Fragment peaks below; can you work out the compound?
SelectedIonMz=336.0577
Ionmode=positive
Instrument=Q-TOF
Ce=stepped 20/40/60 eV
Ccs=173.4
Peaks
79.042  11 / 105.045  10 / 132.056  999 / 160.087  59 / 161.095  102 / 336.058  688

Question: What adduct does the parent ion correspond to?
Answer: [M+H]+
Question: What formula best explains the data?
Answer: C15H14ClN3O2S
Question: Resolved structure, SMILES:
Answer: N12CCC(C1)N(S(=O)(=O)c1ccc(Cl)cc1)c1ccncc12
